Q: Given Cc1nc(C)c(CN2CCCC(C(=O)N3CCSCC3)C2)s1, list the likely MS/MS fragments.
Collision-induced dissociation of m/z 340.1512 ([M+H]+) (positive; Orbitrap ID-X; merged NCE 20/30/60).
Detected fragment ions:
> 126.0370: 100 C6H8NS+
> 340.1511: 56 C16H26N3OS2+
> 215.1215: 39 C10H19N2OS+
> 85.0103: 20 C4H5S+
> 84.0804: 9 C5H10N+
> 112.0754: 6 C6H10NO+
> 104.0525: 4 C4H10NS+
> 227.1215: 3 C11H19N2OS+
> 44.9792: 3 CHS+
